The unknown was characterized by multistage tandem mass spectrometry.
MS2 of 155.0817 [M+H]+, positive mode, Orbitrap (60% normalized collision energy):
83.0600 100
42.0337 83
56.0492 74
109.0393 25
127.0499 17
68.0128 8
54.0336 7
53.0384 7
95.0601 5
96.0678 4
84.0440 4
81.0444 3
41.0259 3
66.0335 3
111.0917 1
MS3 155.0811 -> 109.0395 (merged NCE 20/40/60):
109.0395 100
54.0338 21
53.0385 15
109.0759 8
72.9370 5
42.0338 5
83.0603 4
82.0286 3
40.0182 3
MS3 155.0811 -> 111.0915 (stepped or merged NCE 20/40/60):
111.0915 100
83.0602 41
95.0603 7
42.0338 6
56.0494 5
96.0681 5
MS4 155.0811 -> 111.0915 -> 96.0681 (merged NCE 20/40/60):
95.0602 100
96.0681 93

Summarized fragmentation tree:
C7H11N2O2+ -(C2H6O)-> C5H5N2O+
C7H11N2O2+ -(CO2)-> C6H11N2+ -(CH3)-> C5H8N2+
{"formula": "C7H10N2O2", "smiles": "CCn1cc(C(=O)O)c(C)n1"}
